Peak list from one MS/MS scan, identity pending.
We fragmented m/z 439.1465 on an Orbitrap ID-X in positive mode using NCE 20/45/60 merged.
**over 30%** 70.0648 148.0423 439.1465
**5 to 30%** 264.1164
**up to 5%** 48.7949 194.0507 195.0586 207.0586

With [M+H]+ as the ion type, we get M = 439.1465 - 1.0073 = 438.1392.
132 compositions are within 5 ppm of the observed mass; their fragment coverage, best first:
C18H28ClFN2O5S +0.2 ppm, 99%
C17H28FN2O6PS +0.6 ppm, 99%
C19H26N4O4S2 -0.7 ppm, 99%
C14H27ClN8O2S2 +1.2 ppm, 99%
C17H20F2N8O2S -1.3 ppm, 99%
Tie-break: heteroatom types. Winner C19H26N4O4S2 (-0.7 ppm, RDBE 9); runner-up C14H27ClN8O2S2 needs more element kinds.
Key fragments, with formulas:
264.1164 C13H18N3OS+, loss of C6H9NO3S
207.0586 C10H11N2OS+, loss of C9H16N2O3S
195.0586 C9H11N2OS+, loss of C10H16N2O3S
148.0423 C5H10NO2S+, loss of C14H17N3O2S
70.0648 C4H8N+, loss of C15H19N3O4S2; pyrrolinium (proline/pyrrolidine immonium)
Bond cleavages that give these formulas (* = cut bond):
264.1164 *N1CCN(c2nc3c(OC)ccc(C)c3s2)CC1
195.0586 *N(*)c1nc2c(OC)ccc(C)c2s1
148.0423 *C1CCCN1S(C)(=O)=O
70.0648 *C1CCCN1*
Match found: C19H26N4O4S2 / COc1ccc(C)c2sc(N3CCN(C(=O)C4CCCN4S(C)(=O)=O)CC3)nc12
